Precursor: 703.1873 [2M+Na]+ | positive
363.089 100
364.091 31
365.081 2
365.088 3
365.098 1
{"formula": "C17H16N4O2S", "precursor_ion": "C34H32N8NaO4S2+", "instrument": "Bruker timsTOF Pro 2", "collision_energy": "40 eV", "ccs": "268.1"}
